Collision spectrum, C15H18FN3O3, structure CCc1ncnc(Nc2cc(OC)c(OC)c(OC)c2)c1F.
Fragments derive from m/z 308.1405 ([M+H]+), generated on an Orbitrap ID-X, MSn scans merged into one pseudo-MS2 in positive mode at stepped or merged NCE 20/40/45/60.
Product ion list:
126.0587 222 C6H7FN2+
152.0380 267
167.0615 511
208.0880 202
214.0975 422 C12H12N3O+
218.1088 260 C12H13FN3+
226.0975 182 C13H12N3O+
234.1036 999 C12H13FN3O+
246.1035 305 C13H13FN3O+
247.1112 267
249.0905 370
262.0983 678 C13H13FN3O2+
274.0984 818 C14H13FN3O2+
278.0934 562 C13H13FN3O3+
292.1089 427 C14H15FN3O3+
308.1402 318 C15H19FN3O3+
